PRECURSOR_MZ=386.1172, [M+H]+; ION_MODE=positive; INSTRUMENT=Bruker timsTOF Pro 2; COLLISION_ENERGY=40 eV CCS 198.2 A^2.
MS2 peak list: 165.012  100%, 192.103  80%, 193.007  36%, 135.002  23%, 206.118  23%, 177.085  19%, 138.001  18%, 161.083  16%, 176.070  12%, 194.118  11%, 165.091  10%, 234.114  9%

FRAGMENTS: 206.118 C12H16NO2+, 193.007 C8H5N2O2S+, 192.103 C11H14NO2+, 165.012 C7H5N2OS+, 135.002 C6H3N2S+
FORMULA: C19H19N3O4S
RDBE: 12
CLASS: Organoheterocyclic compounds > Tetrahydroisoquinolines
SMILES: COc1cc2c(cc1OC)CN(C(=O)Cn1cnc3sccc3c1=O)CC2
